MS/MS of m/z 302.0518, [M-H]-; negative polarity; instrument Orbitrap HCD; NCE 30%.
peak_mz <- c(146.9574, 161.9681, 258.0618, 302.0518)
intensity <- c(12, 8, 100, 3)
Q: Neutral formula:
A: C12H17NO4S2
Q: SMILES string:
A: C1CC(C(=O)O)(C(C)C)CN1S(=O)(=O)c1cccs1
